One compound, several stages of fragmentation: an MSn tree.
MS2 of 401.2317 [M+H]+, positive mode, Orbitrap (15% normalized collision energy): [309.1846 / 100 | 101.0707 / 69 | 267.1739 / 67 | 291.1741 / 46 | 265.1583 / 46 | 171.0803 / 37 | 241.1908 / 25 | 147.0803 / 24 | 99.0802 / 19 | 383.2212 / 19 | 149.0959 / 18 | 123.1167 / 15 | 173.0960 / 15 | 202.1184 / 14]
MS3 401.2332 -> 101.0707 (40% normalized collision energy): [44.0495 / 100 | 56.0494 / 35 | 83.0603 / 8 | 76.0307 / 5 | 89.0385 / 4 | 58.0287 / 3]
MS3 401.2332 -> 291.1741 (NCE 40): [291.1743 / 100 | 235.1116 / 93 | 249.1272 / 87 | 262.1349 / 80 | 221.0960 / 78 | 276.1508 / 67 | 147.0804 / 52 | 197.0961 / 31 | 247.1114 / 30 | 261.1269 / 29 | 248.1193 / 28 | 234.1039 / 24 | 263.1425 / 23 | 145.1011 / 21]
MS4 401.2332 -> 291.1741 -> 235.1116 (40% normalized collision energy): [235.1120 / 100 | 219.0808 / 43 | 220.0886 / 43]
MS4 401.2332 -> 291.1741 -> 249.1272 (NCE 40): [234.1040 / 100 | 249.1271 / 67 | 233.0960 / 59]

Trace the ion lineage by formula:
C24H33O5+ -(C3H10O4)-> C21H23O+ -(C4H8)-> C17H15O+
C24H33O5+ -(C3H10O4)-> C21H23O+ -(C3H6)-> C18H17O+
Question: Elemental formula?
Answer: C24H32O5
Question: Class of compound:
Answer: Steroids and steroid derivatives / Pregnane steroids
Question: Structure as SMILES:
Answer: CCC(=O)OC1(C(C)=O)CCC2C3CCC4=CC(=O)C=CC4(C)C3C(O)CC21C
Question: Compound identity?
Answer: deprodone propionate
